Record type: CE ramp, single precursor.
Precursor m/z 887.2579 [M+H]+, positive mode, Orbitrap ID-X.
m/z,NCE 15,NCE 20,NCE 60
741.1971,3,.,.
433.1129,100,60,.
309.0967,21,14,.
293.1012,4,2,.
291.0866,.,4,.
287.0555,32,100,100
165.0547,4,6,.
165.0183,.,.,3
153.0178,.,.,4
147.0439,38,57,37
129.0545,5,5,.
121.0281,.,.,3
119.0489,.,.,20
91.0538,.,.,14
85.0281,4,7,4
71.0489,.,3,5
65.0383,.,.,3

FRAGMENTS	433.1129 C21H21O10+; 147.0439 C9H7O2+; 119.0489 C8H7O+; 91.0538 C7H7+
FORMULA	C42H46O21
CLASS	Phenylpropanoids and polyketides > Flavonoids > Flavonoid glycosides
NP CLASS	Shikimates and Phenylpropanoids / Flavonoids / Flavonols
SMILES	O(c1c(-c2ccc(O)cc2)oc2cc(OC3OC(C)C(O)C(O)C3O)cc(O)c2c1=O)C1OC(COC2OC(C)C(O)C(O)C2O)C(OC(=O)C=Cc2ccc(O)cc2)C(O)C1O
REPORTED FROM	Eustoma exaltatum
